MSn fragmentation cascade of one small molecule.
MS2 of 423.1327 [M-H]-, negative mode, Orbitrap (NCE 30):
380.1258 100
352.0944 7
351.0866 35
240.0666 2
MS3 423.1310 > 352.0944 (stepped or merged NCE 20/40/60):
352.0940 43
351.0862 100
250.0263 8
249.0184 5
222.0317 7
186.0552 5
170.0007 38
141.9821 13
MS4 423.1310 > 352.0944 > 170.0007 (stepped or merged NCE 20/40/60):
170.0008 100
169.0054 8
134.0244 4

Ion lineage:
C20H24ClN2O6- -(C3H5NO)-> C17H19ClNO5- -(C10H14O3)-> C7H5ClNO2-
{"formula": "C20H25ClN2O6", "smiles": "CCOc1cc(C2NC(=O)N(C)C(C)=C2C(=O)OCC2CCCO2)cc(Cl)c1O"}
